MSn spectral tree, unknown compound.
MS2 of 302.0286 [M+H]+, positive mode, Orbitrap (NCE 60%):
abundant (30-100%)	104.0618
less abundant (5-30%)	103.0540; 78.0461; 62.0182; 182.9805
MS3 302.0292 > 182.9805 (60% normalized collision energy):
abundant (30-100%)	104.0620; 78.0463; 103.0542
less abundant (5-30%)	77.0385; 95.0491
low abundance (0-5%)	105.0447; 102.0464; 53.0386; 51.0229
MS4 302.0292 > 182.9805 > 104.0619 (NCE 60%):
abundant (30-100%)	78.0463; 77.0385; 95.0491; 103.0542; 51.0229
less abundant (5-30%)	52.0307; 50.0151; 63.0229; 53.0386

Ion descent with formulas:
C14H13BrN3+ -(C6H5N3)-> C8H8Br+ -(Br)-> C8H8+
- What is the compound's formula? C14H12BrN3
- Which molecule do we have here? 2-{[2-(4-bromophenyl)ethyl]amino}pyridine-3-carbonitrile
- Structure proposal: N#Cc1cccnc1NCCc1ccc(Br)cc1
